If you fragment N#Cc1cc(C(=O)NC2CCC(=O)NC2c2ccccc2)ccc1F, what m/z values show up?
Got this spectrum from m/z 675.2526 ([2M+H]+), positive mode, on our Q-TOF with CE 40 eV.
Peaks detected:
MZ: 338.1303 174.0919 148.0198 321.1036 173.1079 129.0697 175.0903
rel_int: 100 91 76 52 33 3 2
label: [C19H17FN3O2+] [C11H12NO+] [C8H3FNO+] [C19H14FN2O2+] - [C10H9+] -
Collision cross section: 254.7
